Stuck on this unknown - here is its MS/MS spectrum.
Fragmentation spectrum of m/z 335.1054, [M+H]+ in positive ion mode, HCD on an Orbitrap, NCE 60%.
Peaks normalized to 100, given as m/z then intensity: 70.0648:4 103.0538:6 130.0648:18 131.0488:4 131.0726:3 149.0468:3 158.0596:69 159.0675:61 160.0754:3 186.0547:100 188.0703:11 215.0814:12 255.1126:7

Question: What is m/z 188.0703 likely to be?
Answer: C11H10NO2+
Question: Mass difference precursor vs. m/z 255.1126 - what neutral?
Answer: CH4O2S
Question: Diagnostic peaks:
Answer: 70.0648 = pyrrolinium (proline/pyrrolidine immonium)
Question: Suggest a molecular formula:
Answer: C16H18N2O4S
Question: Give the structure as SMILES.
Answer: Cc1nc(-c2ccco2)ccc1C(=O)N1CCC(S(C)(=O)=O)C1
